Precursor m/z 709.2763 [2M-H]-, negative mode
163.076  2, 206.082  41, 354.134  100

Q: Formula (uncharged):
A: C20H21NO5
Q: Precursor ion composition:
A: C40H41N2O10-
Q: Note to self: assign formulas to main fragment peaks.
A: 354.134 C20H20NO5-; 206.082 C11H12NO3-
Q: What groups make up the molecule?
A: carboxylic acid, amide, methoxy, benzene ring
Q: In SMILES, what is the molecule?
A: COc1ccc2c(c1)OCC(C(=O)NCC(C(=O)O)c1ccccc1)C2
Q: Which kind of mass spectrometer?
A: Bruker timsTOF Pro 2
Q: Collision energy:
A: 20 eV
Q: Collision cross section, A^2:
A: 265.5
